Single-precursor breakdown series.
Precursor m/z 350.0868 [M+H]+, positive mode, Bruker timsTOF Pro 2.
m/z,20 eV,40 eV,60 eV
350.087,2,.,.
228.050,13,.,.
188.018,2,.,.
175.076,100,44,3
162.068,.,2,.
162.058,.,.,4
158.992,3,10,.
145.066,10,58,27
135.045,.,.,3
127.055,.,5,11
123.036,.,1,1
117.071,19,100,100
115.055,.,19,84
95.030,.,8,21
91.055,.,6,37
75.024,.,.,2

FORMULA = C17H16FNO4S
SMILES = O=S(=O)(c1ccc(F)cc1)N1CCCC1c1ccc2c(c1)OCO2
